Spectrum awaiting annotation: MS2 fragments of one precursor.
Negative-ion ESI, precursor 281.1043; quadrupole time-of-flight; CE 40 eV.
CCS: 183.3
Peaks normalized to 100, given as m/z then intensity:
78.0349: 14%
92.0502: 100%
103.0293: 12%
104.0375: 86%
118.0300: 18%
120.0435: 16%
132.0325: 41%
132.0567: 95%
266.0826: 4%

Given [M-H]-, one obtains M = 281.1043 + 1.0073 = 282.1116 Da.
27 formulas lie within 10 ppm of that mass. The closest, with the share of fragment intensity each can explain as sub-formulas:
C15H14N4O2 -0.4 ppm, 100%
C10H15ClN8 +2.7 ppm, 99%
C12H15FN4O3 -4.4 ppm, 100%
C8H11FN10O +5.1 ppm, 99%
C13H19N2O3P -6.2 ppm, 96%
C12H15FN4O3 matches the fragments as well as C15H14N4O2; still, the formula is C15H14N4O2 (-0.4 ppm, RDBE 11).
Going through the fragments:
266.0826 C14H10N4O2-, loss of a methyl radical (CH3)
132.0567 C7H6N3-, loss of C8H7NO2
132.0325 C7H4N2O-, loss of C8H9N2O
92.0502 C6H6N-, loss of C9H7N3O2
78.0349 C5H4N-, loss of C10H9N3O2
Fragment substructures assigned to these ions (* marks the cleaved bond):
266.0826 *Oc1cccc(-c2noc(NCc3ccncc3)n2)c1
92.0502 *Cc1ccncc1
78.0349 *c1ccncc1
Best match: COc1cccc(-c2noc(NCc3ccncc3)n2)c1 [C15H14N4O2]
